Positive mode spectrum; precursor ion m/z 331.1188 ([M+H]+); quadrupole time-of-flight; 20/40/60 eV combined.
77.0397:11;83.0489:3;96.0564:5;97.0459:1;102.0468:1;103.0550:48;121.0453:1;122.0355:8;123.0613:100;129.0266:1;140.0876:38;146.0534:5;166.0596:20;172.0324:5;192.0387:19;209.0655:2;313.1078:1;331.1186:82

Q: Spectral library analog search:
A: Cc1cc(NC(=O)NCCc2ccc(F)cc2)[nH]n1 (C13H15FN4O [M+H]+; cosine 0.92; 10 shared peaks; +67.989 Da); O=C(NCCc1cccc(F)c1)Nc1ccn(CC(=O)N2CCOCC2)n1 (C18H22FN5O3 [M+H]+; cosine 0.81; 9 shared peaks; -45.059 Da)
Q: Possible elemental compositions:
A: C16H18ClF3N2 (+1.4 ppm), C14H14F4N4O (+3.5 ppm), C15H23Cl2F3 (-4.1 ppm), C15H22O6S (-6.6 ppm); 65 CHNOPSFCl formulas within 10 ppm
Q: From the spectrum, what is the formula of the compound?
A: C14H14F4N4O
Q: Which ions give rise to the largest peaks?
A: 192.0387 C6H5F3N3O+; 172.0324 C6H4F2N3O+; 166.0596 C5H7F3N3+; 122.0355 C5H4N3O+
Q: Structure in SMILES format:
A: O=C(NCCc1cccc(F)c1)Nc1ccn(CC(F)(F)F)n1
